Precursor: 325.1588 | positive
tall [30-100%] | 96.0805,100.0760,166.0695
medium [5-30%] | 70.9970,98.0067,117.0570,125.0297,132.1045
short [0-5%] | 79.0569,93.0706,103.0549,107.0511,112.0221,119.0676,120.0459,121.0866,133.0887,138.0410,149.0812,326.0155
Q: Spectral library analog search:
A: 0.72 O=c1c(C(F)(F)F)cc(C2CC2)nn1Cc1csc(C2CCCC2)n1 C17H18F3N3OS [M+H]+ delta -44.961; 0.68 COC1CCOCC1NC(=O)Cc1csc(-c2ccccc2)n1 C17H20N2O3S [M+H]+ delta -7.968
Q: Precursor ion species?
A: [M+H]+
Q: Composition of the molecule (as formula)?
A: C16H24N2O3S
Q: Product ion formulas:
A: 166.0695 C9H12NS+, 132.1045 C6H14NO2+, 125.0297 C6H7NS+, 100.0760 C5H10NO+, 96.0805 C6H10N+
Q: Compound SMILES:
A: COCC1COCCN1C(=O)Cc1csc(C2CCCC2)n1
Q: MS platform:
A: Bruker timsTOF Pro 2
Q: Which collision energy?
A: 60 eV
Q: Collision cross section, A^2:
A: 178.1
